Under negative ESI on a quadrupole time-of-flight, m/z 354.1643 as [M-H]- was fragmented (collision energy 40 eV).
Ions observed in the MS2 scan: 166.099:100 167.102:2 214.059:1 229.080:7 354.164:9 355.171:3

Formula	C20H25N3OS
Precursor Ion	C20H24N3OS-
Fragments	229.080 C13H13N2S-
Smiles	C1CC(CCC(=O)Nc2nc(-c3ccc4c(c3)CCC4)c(C)s2)CN1
